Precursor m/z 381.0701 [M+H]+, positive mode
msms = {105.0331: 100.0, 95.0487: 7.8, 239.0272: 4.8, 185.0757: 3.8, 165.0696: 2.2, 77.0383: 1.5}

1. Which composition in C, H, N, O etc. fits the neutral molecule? C20H13FN2O3S
2. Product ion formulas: 239.0272 C13H7N2OS+
3. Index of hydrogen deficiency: 15
4. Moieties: lactam; ketone; benzene ring; thiazole; aryl fluoride
5. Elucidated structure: O=C1C(=O)N(c2nccs2)C(c2ccccc2F)C1=C(O)c1ccccc1
6. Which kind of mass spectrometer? Orbitrap ID-X
7. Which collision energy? NCE 60%
